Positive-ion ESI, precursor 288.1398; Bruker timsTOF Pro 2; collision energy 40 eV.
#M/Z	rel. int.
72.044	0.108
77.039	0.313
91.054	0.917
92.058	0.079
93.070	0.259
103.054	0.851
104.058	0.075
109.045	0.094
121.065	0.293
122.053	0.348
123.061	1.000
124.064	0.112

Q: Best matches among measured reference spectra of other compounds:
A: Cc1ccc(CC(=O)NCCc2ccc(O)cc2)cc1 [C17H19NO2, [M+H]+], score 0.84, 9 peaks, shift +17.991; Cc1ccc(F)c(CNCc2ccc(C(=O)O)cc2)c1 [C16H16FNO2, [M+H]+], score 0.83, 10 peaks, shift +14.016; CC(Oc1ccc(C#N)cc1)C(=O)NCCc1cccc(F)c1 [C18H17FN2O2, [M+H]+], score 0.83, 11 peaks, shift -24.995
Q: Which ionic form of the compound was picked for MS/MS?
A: [M+H]+
Q: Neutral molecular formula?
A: C17H18FNO2
Q: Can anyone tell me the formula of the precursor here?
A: C17H19FNO2+
Q: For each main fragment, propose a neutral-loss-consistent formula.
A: 123.061 C8H8F+; 122.053 C8H7F+; 103.054 C8H7+; 91.054 C7H7+; 77.039 C6H5+
Q: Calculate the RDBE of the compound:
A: 9
Q: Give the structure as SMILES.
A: Cc1ccc(OCC(=O)NCCc2ccc(F)cc2)cc1
